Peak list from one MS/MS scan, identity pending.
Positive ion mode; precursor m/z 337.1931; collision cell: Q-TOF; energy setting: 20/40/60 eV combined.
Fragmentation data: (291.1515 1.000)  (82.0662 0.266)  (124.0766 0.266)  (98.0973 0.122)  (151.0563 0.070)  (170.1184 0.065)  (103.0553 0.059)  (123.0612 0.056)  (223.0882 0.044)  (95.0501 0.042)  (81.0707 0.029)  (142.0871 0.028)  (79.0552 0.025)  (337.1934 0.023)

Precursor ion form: [M+H]+
If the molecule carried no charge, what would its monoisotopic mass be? 336.1849
Deduce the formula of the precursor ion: C18H26FN2O3+
Can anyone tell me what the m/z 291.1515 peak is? C16H20FN2O2+
Formula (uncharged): C18H25FN2O3
Hydrogen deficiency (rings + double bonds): 7
Deduced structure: CCOC1(C)CCN(C(=O)NC2COc3ccc(F)cc3C2)CC1
